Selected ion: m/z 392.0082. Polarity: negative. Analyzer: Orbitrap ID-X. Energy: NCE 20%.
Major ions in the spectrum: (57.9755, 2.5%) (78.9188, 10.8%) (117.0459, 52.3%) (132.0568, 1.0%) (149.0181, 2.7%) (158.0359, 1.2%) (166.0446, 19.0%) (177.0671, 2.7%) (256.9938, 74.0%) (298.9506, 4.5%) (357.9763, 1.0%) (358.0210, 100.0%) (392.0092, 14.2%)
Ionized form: [M-H]-
From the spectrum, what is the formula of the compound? C16H16BrN3O2S
Assigned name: 1-[[2-(3-bromo-4-methoxyphenyl)acetyl]amino]-3-phenylthiourea
Enter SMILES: O(C)c1ccc(CC(=O)NNC(=S)Nc2ccccc2)cc1Br
